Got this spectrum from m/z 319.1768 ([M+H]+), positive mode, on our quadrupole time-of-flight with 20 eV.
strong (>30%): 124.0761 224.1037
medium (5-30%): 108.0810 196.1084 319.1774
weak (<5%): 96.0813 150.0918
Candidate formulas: C16H22N4O3 (+1.0 ppm), C9H22N10OS (-1.1 ppm), C11H23ClN8O (+3.7 ppm), C14H27N2O4P (-4.2 ppm); 24 CHNOPSFCl formulas within 10 ppm
Which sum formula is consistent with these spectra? C16H22N4O3
Please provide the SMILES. Cn1cccc1C1COCCN1Cc1cc(=O)n(C)c(=O)n1C
